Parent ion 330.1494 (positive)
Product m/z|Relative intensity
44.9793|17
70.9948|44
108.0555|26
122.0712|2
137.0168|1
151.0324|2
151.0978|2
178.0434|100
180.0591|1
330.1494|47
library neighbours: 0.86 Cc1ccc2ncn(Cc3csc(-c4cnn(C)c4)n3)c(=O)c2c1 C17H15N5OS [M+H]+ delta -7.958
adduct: [M+H]+
formula: C15H19N7S
precursor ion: C15H20N7S+
fragments: 178.0434 C8H8N3S+, 108.0555 C5H6N3+
groups: tertiary amine, piperidine, pyrazole, thiazole
smiles: Cn1ccc(-c2nc(CN3CCC(c4ncn[nH]4)CC3)cs2)n1
instrument: Orbitrap ID-X, MSn scans merged into one pseudo-MS2
collision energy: NCE 20/30/40/45/60 merged
